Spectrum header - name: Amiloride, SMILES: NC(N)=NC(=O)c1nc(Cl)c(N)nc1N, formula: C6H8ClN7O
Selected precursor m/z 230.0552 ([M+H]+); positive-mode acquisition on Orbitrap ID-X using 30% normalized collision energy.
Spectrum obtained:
60.056 100 CH6N3+
189.018 87
171.007 63 C5H4ClN4O+
230.056 14 C6H9ClN7O+
161.023 14
86.035 4 C2H4N3O+
116.001 3
43.029 2 CH3N2+
